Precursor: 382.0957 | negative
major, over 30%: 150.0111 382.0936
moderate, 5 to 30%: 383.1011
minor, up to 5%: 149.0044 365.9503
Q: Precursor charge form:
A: [M-H]-
Q: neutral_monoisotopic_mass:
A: 383.1037
Q: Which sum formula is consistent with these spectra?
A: C20H18ClN3O3
Q: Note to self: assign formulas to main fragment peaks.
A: 150.0111 C8H5ClN-; 149.0044 C8H4ClN-
Q: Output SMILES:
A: CC(NC(=O)c1cc2cc(Cl)ccc2[nH]1)c1cccc(N2CCOC2=O)c1
Q: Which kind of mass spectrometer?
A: Bruker timsTOF Pro 2
Q: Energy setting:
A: stepped 20/40/60 eV
Q: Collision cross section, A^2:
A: 202.5
